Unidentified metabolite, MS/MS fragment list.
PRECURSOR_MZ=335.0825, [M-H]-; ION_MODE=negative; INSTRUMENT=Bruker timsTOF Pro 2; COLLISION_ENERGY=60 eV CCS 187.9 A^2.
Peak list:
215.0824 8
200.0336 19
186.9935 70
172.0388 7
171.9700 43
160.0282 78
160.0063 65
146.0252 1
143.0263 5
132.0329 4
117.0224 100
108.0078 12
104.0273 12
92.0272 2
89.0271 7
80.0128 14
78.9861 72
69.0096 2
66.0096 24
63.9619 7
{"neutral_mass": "336.0892", "precursor_ion": "C14H15N4O4S-", "fragments": "186.9935 C4H3N4O3S-; 117.0224 C2H5N4S-; 104.0273 C2H6N3S-; 89.0271 C6H3N-; 78.9861 CH3O2S-; 66.0096 C2N3-; 63.9619 O2S-", "formula": "C14H16N4O4S", "rdbe": "9", "groups": "amide, sulfone, benzene ring", "smiles": "CS(=O)(=O)c1nnc(NC(=O)c2ccc(OCC3CC3)cc2)[nH]1"}
